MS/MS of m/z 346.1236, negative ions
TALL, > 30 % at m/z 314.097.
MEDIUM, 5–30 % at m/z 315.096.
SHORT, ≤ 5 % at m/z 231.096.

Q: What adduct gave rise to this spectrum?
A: [M-H]-
Q: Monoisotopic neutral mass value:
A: 347.1304
Q: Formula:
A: C17H21N3O3S
Q: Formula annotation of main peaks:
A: 314.097 C16H16N3O2S-
Q: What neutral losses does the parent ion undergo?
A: CH4O (methanol) to 314.097
Q: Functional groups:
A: amide; methoxy; carbamate; benzene ring; thiazole
Q: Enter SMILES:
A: c1cc(C(C)(C)C)ccc1-c1csc(NC(=O)CNC(=O)OC)n1
Q: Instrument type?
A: Bruker timsTOF Pro 2
Q: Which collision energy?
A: 20 eV
Q: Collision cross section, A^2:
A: 197.5
